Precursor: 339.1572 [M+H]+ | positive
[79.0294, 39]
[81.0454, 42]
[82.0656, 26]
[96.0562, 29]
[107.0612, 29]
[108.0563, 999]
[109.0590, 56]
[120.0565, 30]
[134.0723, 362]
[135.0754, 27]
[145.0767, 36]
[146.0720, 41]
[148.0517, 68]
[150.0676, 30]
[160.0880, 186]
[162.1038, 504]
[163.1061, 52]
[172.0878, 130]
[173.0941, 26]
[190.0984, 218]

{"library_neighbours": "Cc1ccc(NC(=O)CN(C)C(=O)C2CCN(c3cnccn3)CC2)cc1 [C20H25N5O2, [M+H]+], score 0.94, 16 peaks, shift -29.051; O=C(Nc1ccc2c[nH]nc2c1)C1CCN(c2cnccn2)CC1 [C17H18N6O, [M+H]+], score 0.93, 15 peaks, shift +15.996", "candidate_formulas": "C17H18N6O2 (+2.4 ppm), C19H24F2OS (-4.9 ppm), C18H27O2PS (+8.8 ppm); 55 CHNOPSFCl formulas within 10 ppm", "formula": "C17H18N6O2", "name": "N-{3-methyl-[1,2]oxazolo[5,4-b]pyridin-5-yl}-1-(pyrazin-2-yl)piperidine-4-carboxamide", "smiles": "O=C(Nc1cnc2onc(C)c2c1)C1CCN(c2cnccn2)CC1", "instrument": "Bruker timsTOF Pro 2", "collision_energy": "40 eV", "ccs": "185.9"}
